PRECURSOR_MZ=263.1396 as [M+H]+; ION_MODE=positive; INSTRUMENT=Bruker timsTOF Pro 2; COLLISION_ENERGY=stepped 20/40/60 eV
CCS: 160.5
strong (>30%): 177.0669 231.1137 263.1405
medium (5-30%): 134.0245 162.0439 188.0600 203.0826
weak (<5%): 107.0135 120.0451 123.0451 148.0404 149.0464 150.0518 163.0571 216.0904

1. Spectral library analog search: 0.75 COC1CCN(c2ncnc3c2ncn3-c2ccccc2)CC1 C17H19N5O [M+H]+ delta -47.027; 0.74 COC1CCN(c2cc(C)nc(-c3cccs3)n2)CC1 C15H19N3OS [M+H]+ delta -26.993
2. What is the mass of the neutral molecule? 262.1317
3. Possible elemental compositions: C7H18N8OS (-0.4 ppm), C14H18N2O3 (+2.2 ppm), C13H23ClO3 (-4.8 ppm), C9H19ClN6O (+5.5 ppm), C9H18F4N2O2 (+7.2 ppm); 13 CHNOPSFCl formulas within 10 ppm
4. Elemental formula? C14H18N2O3
5. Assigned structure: COc1ccc2oc(N3CCC(OC)CC3)nc2c1
